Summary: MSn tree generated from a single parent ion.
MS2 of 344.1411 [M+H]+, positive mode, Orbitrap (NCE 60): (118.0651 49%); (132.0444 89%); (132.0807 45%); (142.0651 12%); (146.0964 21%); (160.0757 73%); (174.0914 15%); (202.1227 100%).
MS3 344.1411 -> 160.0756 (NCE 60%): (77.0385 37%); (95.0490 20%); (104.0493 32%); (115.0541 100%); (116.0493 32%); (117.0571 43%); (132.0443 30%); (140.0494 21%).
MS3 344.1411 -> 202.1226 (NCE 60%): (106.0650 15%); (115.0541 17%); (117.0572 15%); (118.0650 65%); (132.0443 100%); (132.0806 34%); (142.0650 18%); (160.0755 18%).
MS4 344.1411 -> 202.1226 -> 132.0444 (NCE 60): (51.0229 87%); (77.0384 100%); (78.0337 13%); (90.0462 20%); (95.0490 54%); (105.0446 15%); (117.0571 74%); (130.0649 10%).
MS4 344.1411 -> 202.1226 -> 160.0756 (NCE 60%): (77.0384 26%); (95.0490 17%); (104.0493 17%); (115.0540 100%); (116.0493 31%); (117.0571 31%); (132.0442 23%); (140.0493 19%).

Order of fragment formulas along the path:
C20H23ClNO2+ -(C10H13ClO)-> C10H10NO+
C20H23ClNO2+ -(C7H7ClO)-> C13H16NO+ -(C5H10)-> C8H6NO+
C20H23ClNO2+ -(C7H7ClO)-> C13H16NO+ -(C3H6)-> C10H10NO+
Elemental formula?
C20H22ClNO2
Structure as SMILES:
Cc1cc(Cl)ccc1OCCCC(=O)N1CCCc2ccccc21
